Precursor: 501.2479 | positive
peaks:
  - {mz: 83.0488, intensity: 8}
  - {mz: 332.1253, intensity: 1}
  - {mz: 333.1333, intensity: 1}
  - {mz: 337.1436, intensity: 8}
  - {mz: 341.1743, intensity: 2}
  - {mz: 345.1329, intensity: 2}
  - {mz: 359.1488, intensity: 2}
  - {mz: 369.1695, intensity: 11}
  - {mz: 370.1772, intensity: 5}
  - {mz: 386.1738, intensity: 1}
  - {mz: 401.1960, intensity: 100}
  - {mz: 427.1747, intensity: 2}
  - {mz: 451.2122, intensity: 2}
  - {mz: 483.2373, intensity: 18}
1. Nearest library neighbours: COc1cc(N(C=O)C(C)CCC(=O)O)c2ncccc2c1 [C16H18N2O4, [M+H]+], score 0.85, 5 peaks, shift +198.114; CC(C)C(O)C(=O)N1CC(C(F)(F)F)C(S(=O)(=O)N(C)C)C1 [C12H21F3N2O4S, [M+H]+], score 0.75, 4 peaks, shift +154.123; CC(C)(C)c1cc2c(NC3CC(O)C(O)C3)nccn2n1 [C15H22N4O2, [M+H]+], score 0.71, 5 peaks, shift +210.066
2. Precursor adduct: [M+H]+
3. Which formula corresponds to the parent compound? C28H36O8
4. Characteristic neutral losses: H2O (water) to 483.2373
5. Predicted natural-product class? Shikimates and Phenylpropanoids; Lignans
6. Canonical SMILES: CC=C(C)C(=O)Oc1c(OC)c(OC)cc2c1-c1c(cc(OC)c(OC)c1OC)CC(C)(O)C(C)C2
7. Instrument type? Orbitrap ID-X
8. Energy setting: 15% (normalized)
